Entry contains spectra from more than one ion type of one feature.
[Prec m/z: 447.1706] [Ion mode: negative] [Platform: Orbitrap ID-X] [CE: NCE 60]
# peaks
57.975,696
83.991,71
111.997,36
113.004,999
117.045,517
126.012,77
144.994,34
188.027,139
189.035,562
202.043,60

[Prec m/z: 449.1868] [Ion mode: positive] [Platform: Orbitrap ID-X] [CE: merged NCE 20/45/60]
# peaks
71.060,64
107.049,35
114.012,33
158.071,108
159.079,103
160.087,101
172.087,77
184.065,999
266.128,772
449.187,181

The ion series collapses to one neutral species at 448.1779 from 447.1706 as [M-H]-; 448.1795 from 449.1868 as [M+H]+.
Formula	C22H24N8OS
Fragments	from the [M+H]+ precursor, 266.128 C16H16N3O+; 184.065 C6H10N5S+; 160.087 C9H10N3+; 159.079 C9H9N3+; 158.071 C9H8N3+
Smiles	n1c(CSc2nnc(CCc3ccccc3O)n2-c2ccccc2)nc(N)nc1N(C)C
